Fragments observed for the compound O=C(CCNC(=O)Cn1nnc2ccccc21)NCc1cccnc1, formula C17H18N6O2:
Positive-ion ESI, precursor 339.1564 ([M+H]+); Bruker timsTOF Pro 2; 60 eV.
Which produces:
strong (>30%): 92.0500
medium (5-30%): 77.0395 93.0574 104.0501 106.0656 107.0618 133.0529 149.0715
CCS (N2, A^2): 175.4
